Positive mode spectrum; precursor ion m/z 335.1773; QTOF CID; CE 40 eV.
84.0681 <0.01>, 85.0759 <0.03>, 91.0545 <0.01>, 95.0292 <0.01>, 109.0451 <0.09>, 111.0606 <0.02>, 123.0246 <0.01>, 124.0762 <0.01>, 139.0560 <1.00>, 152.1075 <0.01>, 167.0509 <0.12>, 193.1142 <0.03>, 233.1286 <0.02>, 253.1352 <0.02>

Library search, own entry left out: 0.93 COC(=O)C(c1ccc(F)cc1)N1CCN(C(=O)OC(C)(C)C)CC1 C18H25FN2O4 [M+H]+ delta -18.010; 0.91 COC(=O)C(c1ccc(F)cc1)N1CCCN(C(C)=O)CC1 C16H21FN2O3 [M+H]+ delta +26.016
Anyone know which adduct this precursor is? [M+H]+
Formulas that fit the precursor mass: C18H23FN2O3 (+2.3 ppm), C18H23F5 (-5.9 ppm), C13H26N4O4S (+7.6 ppm); 40 CHNOPSFCl formulas within 10 ppm
Anyone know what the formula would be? C18H23FN2O3
Give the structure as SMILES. COC(=O)C(c1ccc(F)cc1)N1CCN(C(=O)C2CCC2)CC1
Name: methyl 2-(4-cyclobutanecarbonylpiperazin-1-yl)-2-(4-fluorophenyl)acetate
